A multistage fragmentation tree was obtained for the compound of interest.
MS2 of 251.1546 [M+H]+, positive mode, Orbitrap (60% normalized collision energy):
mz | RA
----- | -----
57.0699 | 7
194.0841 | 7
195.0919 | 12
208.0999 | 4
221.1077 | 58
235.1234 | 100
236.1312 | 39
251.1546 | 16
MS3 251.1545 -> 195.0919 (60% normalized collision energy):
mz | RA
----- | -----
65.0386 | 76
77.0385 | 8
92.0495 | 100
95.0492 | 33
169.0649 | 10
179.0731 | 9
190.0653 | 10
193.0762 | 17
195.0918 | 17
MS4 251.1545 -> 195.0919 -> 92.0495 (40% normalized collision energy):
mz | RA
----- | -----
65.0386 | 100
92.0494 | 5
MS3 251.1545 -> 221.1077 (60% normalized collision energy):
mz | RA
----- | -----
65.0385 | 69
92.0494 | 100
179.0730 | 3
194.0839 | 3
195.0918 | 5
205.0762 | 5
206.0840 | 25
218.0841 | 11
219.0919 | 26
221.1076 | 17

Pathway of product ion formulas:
C17H19N2+ -(C4H8)-> C13H11N2+
C17H19N2+ -(C2H6)-> C15H13N2+
Question: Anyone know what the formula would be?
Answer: C17H18N2
Question: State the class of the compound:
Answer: Organoheterocyclic compounds > Benzimidazoles > Phenylbenzimidazoles
Question: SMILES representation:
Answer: CC(C)(C)c1ccc(-c2nc3ccccc3[nH]2)cc1
